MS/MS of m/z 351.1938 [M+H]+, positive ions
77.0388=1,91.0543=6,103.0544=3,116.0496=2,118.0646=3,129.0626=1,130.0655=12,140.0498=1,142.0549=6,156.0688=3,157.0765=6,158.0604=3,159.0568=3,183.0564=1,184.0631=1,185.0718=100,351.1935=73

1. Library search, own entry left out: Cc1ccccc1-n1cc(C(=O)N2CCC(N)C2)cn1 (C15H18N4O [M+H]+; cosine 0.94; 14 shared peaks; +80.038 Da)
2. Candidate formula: C19H22N6O
3. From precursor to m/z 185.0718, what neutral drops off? C8H14N4
4. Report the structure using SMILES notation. c1cccc(-n2cc(C(=O)N3CCn4c(nnc4C(C)C)C3)cn2)c1C
5. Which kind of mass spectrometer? Bruker timsTOF Pro 2
6. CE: 20/40/60 eV combined
7. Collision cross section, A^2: 194.1
